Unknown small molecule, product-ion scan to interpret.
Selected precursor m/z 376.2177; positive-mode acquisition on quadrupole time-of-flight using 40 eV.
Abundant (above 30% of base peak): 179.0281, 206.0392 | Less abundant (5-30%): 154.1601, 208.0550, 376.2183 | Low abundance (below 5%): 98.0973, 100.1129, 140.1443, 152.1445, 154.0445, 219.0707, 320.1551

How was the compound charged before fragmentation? [M+H]+. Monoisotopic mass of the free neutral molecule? 375.2093. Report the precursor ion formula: C19H30N5OS+. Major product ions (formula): 208.0550 C9H10N3OS+; 206.0392 C9H8N3OS+; 154.1601 C10H20N+; 152.1445 C10H18N+; 140.1443 C9H18N+. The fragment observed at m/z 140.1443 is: C9H18N+. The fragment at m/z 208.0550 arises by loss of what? C10H20N2. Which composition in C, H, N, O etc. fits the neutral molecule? C19H29N5OS. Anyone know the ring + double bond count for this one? 8. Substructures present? amide, tertiary amine, piperidine, pyrazole, thiazole. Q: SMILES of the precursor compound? CCc1csc(-n2cc(C(=O)NCC3CCCN(CC(C)C)C3)cn2)n1.
